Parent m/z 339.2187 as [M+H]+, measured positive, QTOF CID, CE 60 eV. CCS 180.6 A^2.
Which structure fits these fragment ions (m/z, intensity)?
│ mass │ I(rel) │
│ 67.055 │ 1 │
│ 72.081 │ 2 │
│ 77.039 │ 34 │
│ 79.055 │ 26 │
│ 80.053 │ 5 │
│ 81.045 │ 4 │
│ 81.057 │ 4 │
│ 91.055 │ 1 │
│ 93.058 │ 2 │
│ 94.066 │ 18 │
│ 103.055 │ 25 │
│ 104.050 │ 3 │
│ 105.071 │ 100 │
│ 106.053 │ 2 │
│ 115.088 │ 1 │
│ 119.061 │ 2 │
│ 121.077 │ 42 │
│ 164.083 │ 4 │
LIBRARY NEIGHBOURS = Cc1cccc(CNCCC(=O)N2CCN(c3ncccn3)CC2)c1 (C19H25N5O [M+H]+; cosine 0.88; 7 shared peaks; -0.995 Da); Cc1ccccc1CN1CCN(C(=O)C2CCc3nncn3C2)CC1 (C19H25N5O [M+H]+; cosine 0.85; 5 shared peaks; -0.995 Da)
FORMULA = C20H26N4O
SMILES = CC(c1ccccc1)N(CC1CC1)C(=O)NC1CCc2[nH]ncc2C1
